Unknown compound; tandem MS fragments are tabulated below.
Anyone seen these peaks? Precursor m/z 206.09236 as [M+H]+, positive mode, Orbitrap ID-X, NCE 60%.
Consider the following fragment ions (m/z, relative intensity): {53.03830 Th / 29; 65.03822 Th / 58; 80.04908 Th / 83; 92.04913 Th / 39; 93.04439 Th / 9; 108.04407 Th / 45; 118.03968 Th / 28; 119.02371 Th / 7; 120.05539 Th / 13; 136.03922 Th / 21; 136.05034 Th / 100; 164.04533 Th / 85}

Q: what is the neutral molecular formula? C10H11N3O2. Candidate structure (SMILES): CC(C)n1ncc2cc(C(=O)O)cnc21.
